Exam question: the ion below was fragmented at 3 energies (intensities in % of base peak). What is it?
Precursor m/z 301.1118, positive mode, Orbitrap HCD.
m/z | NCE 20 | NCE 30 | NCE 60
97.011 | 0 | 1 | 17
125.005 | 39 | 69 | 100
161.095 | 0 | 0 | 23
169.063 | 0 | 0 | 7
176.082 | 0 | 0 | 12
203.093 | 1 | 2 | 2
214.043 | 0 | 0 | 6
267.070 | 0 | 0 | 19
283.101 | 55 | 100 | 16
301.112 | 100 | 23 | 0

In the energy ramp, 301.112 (C15H17N4OS+) starts as the base peak and 125.005 (C6H5OS+) ends as it.
Question: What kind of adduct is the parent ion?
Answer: [M+H]+
Question: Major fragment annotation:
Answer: 283.101 C15H15N4S+, 267.070 C14H11N4S+, 161.095 C9H11N3+, 125.005 C6H5OS+, 97.011 C5H5S+
Question: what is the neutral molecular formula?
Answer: C15H16N4OS
Question: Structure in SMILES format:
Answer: Cc1ccsc1C(=O)Nc1cccn2nc(C(C)C)nc12
Question: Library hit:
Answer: 3-METHYL-N-[2-(PROPAN-2-YL)-[1,2,4]TRIAZOLO[1,5-A]PYRIDIN-8-YL]THIOPHENE-2-CARBOXAMIDE
